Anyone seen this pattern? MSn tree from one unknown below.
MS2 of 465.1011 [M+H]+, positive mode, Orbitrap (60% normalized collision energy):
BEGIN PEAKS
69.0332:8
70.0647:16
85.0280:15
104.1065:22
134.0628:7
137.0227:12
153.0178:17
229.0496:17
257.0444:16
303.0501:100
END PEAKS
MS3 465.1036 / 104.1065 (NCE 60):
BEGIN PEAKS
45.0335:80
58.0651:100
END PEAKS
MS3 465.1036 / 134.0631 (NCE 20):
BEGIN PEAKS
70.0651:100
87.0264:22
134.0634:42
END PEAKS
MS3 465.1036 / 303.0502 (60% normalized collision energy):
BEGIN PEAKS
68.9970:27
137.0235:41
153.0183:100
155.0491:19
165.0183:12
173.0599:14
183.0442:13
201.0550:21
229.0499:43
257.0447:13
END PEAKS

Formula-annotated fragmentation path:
C21H21O12+, minus C6H10O5 gives C15H11O7+
Question: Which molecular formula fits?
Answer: C21H20O12
Question: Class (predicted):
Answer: Flavonoid glycosides
Question: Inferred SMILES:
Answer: O=c1c(O)c(-c2ccc(OC3OC(CO)C(O)C(O)C3O)c(O)c2)oc2cc(O)cc(O)c12
Question: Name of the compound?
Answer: Spiraeoside
